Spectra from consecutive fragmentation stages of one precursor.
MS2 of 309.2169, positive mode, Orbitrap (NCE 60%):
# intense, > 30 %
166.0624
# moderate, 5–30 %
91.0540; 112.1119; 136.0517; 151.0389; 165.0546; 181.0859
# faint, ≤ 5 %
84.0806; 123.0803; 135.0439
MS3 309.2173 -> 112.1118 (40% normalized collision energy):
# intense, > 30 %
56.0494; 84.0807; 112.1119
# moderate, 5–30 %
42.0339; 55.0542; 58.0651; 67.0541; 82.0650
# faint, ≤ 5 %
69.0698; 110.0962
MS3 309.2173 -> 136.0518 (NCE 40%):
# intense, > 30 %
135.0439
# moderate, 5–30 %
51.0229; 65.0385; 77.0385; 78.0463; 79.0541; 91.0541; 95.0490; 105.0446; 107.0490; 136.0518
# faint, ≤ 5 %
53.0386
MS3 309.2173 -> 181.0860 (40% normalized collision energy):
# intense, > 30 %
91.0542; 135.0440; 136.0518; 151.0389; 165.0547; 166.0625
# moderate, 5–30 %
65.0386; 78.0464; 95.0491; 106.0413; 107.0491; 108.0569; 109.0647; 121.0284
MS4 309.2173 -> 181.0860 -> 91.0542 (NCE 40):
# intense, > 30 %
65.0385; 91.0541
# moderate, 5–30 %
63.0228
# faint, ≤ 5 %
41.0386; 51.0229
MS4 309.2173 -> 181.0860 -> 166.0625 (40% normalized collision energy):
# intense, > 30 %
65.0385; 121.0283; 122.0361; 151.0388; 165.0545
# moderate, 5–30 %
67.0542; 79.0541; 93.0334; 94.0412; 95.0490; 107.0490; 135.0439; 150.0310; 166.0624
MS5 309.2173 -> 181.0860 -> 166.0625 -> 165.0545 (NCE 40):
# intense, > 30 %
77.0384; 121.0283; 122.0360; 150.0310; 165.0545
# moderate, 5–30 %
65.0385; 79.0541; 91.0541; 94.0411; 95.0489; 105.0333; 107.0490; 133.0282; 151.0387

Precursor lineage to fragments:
C17H29N2O3+ -(C10H15NO3)-> C7H14N+
C17H29N2O3+ -(C9H21N2O)-> C8H8O2+
C17H29N2O3+ -(C7H16N2)-> C10H13O3+ -(C3H6O3)-> C7H7+
C17H29N2O3+ -(C7H16N2)-> C10H13O3+ -(CH3)-> C9H10O3+ -(H)-> C9H9O3+
How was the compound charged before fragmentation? [M+H]+
Give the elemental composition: C17H28N2O3
Best-matching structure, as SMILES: CCN1CCCC1CNCc1ccc(OC)c(OC)c1OC
